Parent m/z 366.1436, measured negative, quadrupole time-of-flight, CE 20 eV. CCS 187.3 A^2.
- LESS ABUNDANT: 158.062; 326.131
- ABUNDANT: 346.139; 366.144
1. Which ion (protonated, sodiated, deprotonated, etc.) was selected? [M-H]-
2. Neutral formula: C18H20F3N3O2
3. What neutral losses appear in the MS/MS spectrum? FH (hydrogen fluoride) to 346.139
4. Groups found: amide, tertiary amine, benzene ring, pyridine, piperidine, trifluoromethyl
5. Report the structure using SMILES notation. Cn1cc(C(=O)NC2CCCN(CC(F)(F)F)C2)c2ccccc2c1=O
